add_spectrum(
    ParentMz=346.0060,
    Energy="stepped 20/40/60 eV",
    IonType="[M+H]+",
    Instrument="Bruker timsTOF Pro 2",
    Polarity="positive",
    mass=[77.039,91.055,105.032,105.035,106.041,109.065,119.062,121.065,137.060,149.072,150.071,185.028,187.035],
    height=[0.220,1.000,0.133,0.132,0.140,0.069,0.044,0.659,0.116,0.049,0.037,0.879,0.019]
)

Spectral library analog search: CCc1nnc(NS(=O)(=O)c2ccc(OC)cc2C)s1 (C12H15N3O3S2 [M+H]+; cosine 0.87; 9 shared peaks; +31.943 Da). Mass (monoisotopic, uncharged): 344.9993. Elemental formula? C14H13Cl2NO3S. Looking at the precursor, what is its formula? C14H14Cl2NO3S+. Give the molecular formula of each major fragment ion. 185.028 C8H9O3S+; 121.065 C8H9O+; 109.065 C7H9O+; 105.032 C7H5O+; 91.055 C7H7+; 77.039 C6H5+. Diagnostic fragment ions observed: 77.039 = phenyl. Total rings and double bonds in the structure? 8. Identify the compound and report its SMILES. COc1ccc(S(=O)(=O)Nc2cccc(Cl)c2Cl)cc1C. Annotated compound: N-(2,3-dichlorophenyl)-4-methoxy-3-methylbenzene-1-sulfonamide.
